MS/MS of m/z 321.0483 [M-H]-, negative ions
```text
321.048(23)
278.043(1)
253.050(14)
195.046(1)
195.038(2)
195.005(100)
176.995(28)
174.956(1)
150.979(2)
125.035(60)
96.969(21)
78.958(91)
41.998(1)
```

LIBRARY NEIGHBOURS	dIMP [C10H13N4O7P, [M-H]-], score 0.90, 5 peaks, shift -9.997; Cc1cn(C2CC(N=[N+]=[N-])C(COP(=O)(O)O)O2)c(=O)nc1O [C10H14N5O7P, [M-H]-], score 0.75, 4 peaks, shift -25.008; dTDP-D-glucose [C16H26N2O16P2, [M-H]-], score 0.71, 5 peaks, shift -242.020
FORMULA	C10H15N2O8P
PRECURSOR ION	C10H14N2O8P-
CLASS	Nucleosides, nucleotides, and analogues / Pyrimidine nucleotides
NP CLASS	Carbohydrates / Nucleosides
SMILES	c1(=O)[nH]c(=O)c(C)cn1C1CC(O)C(COP(=O)(O)O)O1
NAME	5'-Thymidylic acid
REPORTED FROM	Homo sapiens, Escherichia coli
INSTRUMENT	Orbitrap ID-X
COLLISION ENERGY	NCE 30%
